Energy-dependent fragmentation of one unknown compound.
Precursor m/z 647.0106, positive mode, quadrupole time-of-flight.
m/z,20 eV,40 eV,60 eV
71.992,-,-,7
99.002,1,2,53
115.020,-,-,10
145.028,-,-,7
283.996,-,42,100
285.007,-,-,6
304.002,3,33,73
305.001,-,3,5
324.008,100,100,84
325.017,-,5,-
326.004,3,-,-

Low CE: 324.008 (C10H9F3N3O2S2+) most intense. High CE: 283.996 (C10H7FN3O2S2+) most intense.
adduct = [2M+H]+
fragments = 324.008 C10H9F3N3O2S2+; 283.996 C10H7FN3O2S2+
formula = C10H8F3N3O2S2
smiles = Cc1nnc(NS(=O)(=O)c2ccccc2C(F)(F)F)s1
